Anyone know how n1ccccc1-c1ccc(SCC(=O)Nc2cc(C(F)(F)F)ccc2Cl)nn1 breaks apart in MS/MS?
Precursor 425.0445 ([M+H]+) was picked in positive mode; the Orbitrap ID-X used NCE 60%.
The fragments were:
mz int
96.0445 24
98.0060 49
104.0496 40
117.0575 269
130.0653 513
131.0605 43
141.0575 100
147.0264 64
158.0715 79
160.0218 38
162.0249 36
173.0298 208
174.0242 28
174.0377 76
175.0328 286
202.0436 1000
208.0143 27
230.0388 75
